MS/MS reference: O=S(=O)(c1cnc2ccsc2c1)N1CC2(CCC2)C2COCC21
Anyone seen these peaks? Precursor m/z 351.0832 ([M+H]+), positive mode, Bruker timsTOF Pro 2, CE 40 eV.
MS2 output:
# Peak m/z	Height
152.108	100
136.022	89
152.017	32
135.014	29
134.007	22
199.984	18
134.097	17
122.097	16
151.009	16
124.022	12
95.086	11
84.082	7
124.076	6
197.969	4
120.081	4
94.066	4
Ion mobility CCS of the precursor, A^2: 179.6
